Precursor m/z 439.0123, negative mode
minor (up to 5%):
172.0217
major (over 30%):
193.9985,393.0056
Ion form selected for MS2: [M+HCOO]-. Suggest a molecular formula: C15H8ClF5N2O3. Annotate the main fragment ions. 393.0056 C15H7ClF5N2O3-; 193.9985 C7H4ClF3N-. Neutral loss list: CH2O2 (formic acid from the adduct) to 393.0056. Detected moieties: urea, benzene ring, trifluoromethyl, aryl chloride. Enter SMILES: c1c(NC(=O)Nc2ccc3c(c2)OC(F)(F)O3)ccc(Cl)c1C(F)(F)F. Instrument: Orbitrap ID-X. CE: NCE 20.
